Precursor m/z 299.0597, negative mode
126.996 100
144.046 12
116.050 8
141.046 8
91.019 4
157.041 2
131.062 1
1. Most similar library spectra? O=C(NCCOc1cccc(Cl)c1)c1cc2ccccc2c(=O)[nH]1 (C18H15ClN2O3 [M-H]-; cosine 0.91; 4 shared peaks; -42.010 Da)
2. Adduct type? [M-H]-
3. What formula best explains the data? C16H13ClN2O2
4. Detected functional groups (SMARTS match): amide; nitrile; benzene ring; aryl chloride
5. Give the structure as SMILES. c1cccc(NC(=O)COc2cccc(Cl)c2)c1CC#N
6. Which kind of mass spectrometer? Bruker timsTOF Pro 2
7. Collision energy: 60 eV
8. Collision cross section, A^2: 169.3
